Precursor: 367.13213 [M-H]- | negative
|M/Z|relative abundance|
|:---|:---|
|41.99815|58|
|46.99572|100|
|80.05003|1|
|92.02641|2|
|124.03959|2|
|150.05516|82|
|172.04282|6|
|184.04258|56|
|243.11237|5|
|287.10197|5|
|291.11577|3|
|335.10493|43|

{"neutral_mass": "368.1406", "candidate_formulas": "C13H17F5N6O (+2.7 ppm), C17H24N2O5S (-3.2 ppm), C11H23F3N2O8 (-3.4 ppm), C21H24N2S2 (+3.6 ppm); 52 CHNOPSFCl formulas within 5 ppm", "formula": "C17H24N2O5S", "precursor_ion": "C17H23N2O5S-", "fragments": "335.10493 C16H19N2O4S-; 184.04258 C8H10NO2S-; 150.05516 C8H8NO2-; 46.99572 CH3S-; 41.99815 CNO-", "neutral_losses": "CH4O (methanol) to 335.10493", "smiles": "COC(=O)C(CCSC)NC(=O)CCNC(=O)c1cccc(OC)c1", "name": "methyl N-((3-methoxyphenyl)carbonyl)-beta-alanylmethioninate", "instrument": "Orbitrap ID-X, MSn scans merged into one pseudo-MS2", "collision_energy": "stepped or merged NCE 15/20/40/60"}
